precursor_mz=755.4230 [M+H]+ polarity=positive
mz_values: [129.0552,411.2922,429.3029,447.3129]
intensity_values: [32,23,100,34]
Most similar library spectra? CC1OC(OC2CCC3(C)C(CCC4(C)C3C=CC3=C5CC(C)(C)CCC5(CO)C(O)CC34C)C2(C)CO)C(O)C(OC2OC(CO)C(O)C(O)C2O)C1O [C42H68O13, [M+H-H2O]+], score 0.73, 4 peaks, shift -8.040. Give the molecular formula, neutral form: C39H62O14. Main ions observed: 447.3129 C27H43O5+, 429.3029 C27H41O4+, 411.2922 C27H39O3+, 129.0552 C6H9O3+. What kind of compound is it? Steroids and steroid derivatives. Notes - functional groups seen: ketone, alcohol, glycoside, steroid-type tetracycle. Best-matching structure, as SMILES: CC1CCC2(OC1)OC1CC3C4CC(=O)C5CC(OC6OC(CO)C(O)C(O)C6OC6OC(C)C(O)C(O)C6O)CCC5(C)C4CCC3(C)C1(O)C2C. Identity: 25(R)-3. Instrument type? Orbitrap ID-X. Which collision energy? NCE 20%.
